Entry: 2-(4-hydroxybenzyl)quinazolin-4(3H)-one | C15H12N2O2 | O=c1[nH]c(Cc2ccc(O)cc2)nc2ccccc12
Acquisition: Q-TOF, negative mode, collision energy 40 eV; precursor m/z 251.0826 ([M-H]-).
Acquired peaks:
+++ (30-100%): 131.0372, 132.0449, 158.0488 [C9H6N2O-]
++ (5-30%): 116.0370 [C7H4N2-], 145.0400 [C8H5N2O-], 157.0406 [C9H5N2O-], 208.0645, 251.0824 [C15H11N2O2-]
+ (0-5%): 115.0286 [C7H3N2-], 248.0607, 249.0642
